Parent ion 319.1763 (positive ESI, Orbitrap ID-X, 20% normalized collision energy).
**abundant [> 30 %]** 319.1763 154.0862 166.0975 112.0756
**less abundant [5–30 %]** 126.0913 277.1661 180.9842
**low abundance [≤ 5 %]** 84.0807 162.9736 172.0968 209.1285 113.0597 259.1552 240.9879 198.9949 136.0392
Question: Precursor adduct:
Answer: [M+H]+
Question: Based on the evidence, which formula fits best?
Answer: C16H22N4O3
Question: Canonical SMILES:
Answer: CC(=O)N1CCCC(C(=O)Nc2cc(C(=O)N(C)C)ccn2)C1
